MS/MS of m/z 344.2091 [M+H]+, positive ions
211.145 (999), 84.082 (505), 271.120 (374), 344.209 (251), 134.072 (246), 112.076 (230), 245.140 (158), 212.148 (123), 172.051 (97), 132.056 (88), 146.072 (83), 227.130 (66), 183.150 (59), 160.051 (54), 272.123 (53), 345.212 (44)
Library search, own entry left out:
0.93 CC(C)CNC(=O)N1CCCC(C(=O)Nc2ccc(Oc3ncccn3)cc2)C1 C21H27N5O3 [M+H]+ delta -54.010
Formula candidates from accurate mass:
C18H25N5O2 (+2.9 ppm), C13H26ClN9 (+5.4 ppm), C15H29N5O2S (-6.9 ppm); 27 CHNOPSFCl formulas within 10 ppm
Composition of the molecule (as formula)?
C18H25N5O2
Which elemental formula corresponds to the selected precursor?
C18H26N5O2+
Indicative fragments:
84.082 = tetrahydropyridinium (piperidine type)
Suggested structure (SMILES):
CC(C)CNC(=O)N1CCCC(C(=O)Nc2ccc3c[nH]nc3c2)C1
Instrument:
Bruker timsTOF Pro 2
Collision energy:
stepped 20/40/60 eV
Collision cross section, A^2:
190.9
